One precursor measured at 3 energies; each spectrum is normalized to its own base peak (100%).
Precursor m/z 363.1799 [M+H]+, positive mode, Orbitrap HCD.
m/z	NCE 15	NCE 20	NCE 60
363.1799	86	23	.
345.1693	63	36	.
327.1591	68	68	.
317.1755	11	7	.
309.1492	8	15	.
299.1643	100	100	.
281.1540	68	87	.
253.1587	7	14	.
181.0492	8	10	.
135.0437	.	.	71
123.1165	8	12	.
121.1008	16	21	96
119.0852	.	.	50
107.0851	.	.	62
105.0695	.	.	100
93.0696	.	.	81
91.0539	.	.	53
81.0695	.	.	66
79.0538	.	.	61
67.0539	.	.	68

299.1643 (C19H23O3+) dominates at low energy and 105.0695 (C8H9+) at high energy.
Which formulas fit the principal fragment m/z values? 345.1693 C20H25O5+; 327.1591 C20H23O4+; 317.1755 C19H25O4+; 309.1492 C20H21O3+; 299.1643 C19H23O3+; 281.1540 C19H21O2+; 253.1587 C18H21O+; 181.0492 C9H9O4+
Write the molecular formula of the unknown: C20H26O6
What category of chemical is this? Lipids and lipid-like molecules > Prenol lipids
Biosynthetic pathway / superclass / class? Terpenoids; Diterpenoids; Secokaurane diterpenoids
Canonical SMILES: O=C1C(=C)C2CC(O)C3C1(C2)C(=O)OC1CCC(C)(C)C2C(O)OCC123
What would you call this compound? Nodosin
Name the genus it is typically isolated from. Isodon
